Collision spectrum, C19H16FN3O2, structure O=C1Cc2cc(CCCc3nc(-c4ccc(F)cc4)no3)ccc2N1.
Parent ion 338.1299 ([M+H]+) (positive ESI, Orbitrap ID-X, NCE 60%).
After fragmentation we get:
91.054 9
95.024 12
113.034 6
118.065 36
128.062 6
129.070 21
131.073 9
132.081 29
144.081 5
146.060 100
146.096 23
156.081 37
160.076 26
174.092 6
176.118 6
184.076 5
